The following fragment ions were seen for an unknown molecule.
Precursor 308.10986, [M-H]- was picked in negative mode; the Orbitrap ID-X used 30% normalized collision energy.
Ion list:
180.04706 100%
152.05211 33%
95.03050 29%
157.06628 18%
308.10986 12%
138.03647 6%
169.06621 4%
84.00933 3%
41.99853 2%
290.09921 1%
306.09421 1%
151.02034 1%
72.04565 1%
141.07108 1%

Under [M-H]-, neutral M equals 308.10986 + 1.0073 = 309.1171 Da.
Elemental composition C19H16FNO2 (+2.0 ppm, RDBE 12), picked from 20 formulas within 5 ppm.
Assigned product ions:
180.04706 C9H7FNO2-, loss of C10H8
169.06621 C12H9O-, loss of C7H6FNO
157.06628 C11H9O-, loss of C8H6FNO
152.05211 C8H7FNO-, loss of C11H8O
138.03647 C7H5FNO-, loss of C12H10O
95.03050 C6H4F-, loss of C13H11NO2
We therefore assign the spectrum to O=C(NCC(O)c1cccc2ccccc12)c1cccc(F)c1, a compound of formula C19H16FNO2.
